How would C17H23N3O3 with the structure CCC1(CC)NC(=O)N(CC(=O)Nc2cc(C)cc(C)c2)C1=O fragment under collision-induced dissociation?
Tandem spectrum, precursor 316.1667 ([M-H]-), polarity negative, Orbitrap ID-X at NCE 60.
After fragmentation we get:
{mz:41.9980 int:100 "CNO-"; mz:84.0083 int:2 "C3H2NO2-"; mz:97.0399 int:4 "C4H5N2O-"; mz:108.0082 int:9 "C5H2NO2-"; mz:111.0191 int:6 "C4H3N2O2-"; mz:120.0809 int:59 "C8H10N-"; mz:125.0346 int:61 "C5H5N2O2-"; mz:126.0424 int:2 "C5H6N2O2-"; mz:151.0137 int:8; mz:155.0814 int:14 "C7H11N2O2-"; mz:175.0862 int:5 "C10H11N2O-"; mz:177.1019 int:24 "C10H13N2O-"; mz:203.0811 int:5 "C11H11N2O2-"; mz:272.1021 int:20 "C14H14N3O3-"}
